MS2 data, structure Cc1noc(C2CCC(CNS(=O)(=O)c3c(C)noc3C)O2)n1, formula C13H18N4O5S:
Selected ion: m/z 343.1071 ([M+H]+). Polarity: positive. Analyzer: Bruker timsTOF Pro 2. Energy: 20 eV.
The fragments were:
	82.066 = 43
	98.061 = 213
	149.072 = 99
	153.067 = 26
	160.007 = 82
	166.098 = 99
	167.082 = 87
	177.033 = 47
	215.049 = 38
	246.055 = 498
	259.075 = 161
	343.108 = 999
